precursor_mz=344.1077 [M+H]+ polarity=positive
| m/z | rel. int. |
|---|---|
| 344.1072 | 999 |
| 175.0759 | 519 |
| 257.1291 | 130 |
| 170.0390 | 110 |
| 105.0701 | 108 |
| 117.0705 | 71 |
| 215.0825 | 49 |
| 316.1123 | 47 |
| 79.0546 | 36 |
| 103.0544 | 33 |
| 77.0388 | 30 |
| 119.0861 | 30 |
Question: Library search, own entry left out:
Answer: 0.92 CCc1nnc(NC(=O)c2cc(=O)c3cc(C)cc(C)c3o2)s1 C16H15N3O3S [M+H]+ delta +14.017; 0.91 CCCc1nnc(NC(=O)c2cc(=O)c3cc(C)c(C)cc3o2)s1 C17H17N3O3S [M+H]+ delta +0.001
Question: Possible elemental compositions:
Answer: C10H17N9OS2 (+2.0 ppm), C15H11F2N7O (+3.2 ppm), C17H17N3O3S (+4.0 ppm), C16H20Cl2FN3 (-4.1 ppm), C10H18FN3O9 (-6.7 ppm); 75 CHNOPSFCl formulas within 10 ppm
Question: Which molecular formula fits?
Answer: C17H17N3O3S
Question: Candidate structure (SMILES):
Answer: CCCc1nnc(NC(=O)c2cc(=O)c3cc(C)cc(C)c3o2)s1
Question: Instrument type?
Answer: Bruker timsTOF Pro 2
Question: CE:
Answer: stepped 20/40/60 eV
